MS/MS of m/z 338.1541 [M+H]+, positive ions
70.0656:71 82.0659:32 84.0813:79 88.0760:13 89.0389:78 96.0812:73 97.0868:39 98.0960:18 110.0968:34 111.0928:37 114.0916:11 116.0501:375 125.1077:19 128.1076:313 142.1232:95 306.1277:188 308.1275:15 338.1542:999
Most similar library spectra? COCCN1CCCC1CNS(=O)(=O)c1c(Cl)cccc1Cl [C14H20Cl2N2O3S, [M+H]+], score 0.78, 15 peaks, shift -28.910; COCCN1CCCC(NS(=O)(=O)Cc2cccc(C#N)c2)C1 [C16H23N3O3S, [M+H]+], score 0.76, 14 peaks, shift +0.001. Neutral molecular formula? C16H23N3O3S. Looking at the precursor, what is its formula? C16H24N3O3S+. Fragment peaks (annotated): 306.1277 C15H20N3O2S+; 142.1232 C8H16NO+; 128.1076 C7H14NO+; 116.0501 C8H6N+; 84.0813 C5H10N+. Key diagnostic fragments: 70.0656 = pyrrolinium (proline/pyrrolidine immonium). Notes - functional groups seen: methoxy, tertiary amine, nitrile, sulfonamide, benzene ring, pyrrolidine. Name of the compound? 1-(3-cyanophenyl)-N-{[1-(2-methoxyethyl)pyrrolidin-2-yl]methyl}methanesulfonamide. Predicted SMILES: COCCN1CCCC1CNS(=O)(=O)Cc1cccc(C#N)c1. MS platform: Bruker timsTOF Pro 2. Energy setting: 20/40/60 eV combined. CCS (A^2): 174.5.
